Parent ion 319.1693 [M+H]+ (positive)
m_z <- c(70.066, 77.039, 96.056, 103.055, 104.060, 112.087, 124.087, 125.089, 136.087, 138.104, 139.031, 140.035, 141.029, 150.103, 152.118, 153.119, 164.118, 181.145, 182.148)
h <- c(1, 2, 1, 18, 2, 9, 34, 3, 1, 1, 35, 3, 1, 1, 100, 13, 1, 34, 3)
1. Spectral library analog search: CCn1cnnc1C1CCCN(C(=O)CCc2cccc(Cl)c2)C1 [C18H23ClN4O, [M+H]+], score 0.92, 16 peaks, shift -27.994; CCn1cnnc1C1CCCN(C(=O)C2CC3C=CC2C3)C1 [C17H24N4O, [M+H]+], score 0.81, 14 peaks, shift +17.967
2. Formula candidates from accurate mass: C13H24FN4O2P (-0.2 ppm), C17H23ClN4 (+2.8 ppm), C15H19FN6O (+5.0 ppm), C11H24F2N2O6 (+5.6 ppm), C12H23FN6OS (-5.6 ppm); 33 CHNOPSFCl formulas within 10 ppm
3. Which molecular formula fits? C17H23ClN4
4. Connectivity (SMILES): CCn1cnnc1C1CCCN(C(C)c2cccc(Cl)c2)C1
5. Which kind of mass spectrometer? Bruker timsTOF Pro 2
6. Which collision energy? 40 eV
7. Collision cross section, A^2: 176.6
